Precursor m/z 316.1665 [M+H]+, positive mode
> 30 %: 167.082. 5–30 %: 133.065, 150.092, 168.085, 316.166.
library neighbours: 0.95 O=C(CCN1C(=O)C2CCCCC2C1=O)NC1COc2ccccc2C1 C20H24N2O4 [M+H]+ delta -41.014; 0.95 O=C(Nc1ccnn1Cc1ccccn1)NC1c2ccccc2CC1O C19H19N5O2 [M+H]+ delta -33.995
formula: C17H21N3O3
fragments: 167.082 C8H11N2O2+, 150.092 C9H12NO+, 133.065 C9H9O+
smiles: COc1cnc(C(C)(C)NC(=O)c2cc(C)cc(C)c2)[nH]c1=O
instrument: Bruker timsTOF Pro 2
collision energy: 20 eV
ccs: 183.3
